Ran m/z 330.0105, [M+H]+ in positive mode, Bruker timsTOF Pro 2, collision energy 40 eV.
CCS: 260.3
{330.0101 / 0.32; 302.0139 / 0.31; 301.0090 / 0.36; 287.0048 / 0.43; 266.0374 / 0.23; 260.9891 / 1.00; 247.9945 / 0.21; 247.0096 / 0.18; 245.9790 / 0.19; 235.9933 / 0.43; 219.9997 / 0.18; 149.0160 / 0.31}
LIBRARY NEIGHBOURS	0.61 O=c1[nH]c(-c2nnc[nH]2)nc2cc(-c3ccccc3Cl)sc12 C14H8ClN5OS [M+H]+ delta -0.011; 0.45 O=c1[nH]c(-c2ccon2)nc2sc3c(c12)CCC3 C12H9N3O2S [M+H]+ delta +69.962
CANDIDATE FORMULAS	C15H8ClN3O2S (+2.0 ppm), C10H8FN5O3S2 (-6.2 ppm), C7H7Cl2F2N7O2 (+7.9 ppm), C10H6ClF2N7S (-9.0 ppm), C12H4ClN7O3 (-9.7 ppm); 93 CHNOPSFCl formulas within 10 ppm
FORMULA	C15H8ClN3O2S
FRAGMENTS	302.0139 C14H9ClN3OS+, 301.0090 C14H8ClN3OS+, 260.9891 C12H6ClN2OS+
GROUPS	benzene ring; thiophene; pyrimidine; aryl chloride
NAME	6-(2-chlorophenyl)-2-(1,2-oxazol-3-yl)-3H,4H-thieno[3,2-d]pyrimidin-4-one
SMILES	O=c1[nH]c(-c2ccon2)nc2cc(-c3ccccc3Cl)sc12
